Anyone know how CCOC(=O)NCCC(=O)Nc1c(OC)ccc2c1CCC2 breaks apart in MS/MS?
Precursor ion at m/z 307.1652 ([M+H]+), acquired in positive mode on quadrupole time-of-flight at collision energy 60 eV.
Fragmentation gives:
• 70.029 <460> C3H4NO+
• 77.040 <51> C6H5+
• 91.055 <173> C7H7+
• 98.024 <238> C4H4NO2+
• 102.055 <201> C4H8NO2+
• 103.055 <111> C8H7+
• 104.062 <252> C8H8+
• 105.072 <58> C8H9+
• 115.054 <297> C9H7+
• 117.057 <49> C8H7N+
• 117.071 <68> C9H9+
• 120.081 <59> C8H10N+
• 131.050 <153> C9H7O+
• 131.072 <56>
• 132.057 <344> C9H8O+
• 132.081 <90> C9H10N+
• 148.077 <187> C9H10NO+
• 149.084 <999> C9H11NO+
• 150.055 <74> C8H8NO2+
• 164.108 <132> C10H14NO+
